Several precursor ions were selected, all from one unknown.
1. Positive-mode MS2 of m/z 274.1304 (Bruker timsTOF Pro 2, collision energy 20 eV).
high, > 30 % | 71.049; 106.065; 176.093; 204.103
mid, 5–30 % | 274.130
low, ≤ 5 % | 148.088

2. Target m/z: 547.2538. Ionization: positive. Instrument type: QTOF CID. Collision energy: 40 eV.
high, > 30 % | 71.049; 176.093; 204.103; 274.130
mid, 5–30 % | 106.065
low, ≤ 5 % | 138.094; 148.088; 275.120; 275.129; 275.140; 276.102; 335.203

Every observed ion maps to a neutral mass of 273.1231 from 274.1304 as [M+H]+, 273.1233 from 547.2538 as [2M+H]+.
FORMULA: C13H15N5O2
FRAGMENTS: from the [2M+H]+ precursor, 274.130 C13H16N5O2+; 204.103 C12H14NO2+; 176.093 C8H10N5+; 106.065 C7H8N+; 71.049 C4H7O+
SMILES: O=C(Nc1ccc(Cc2nnn[nH]2)cc1)C1CCCO1
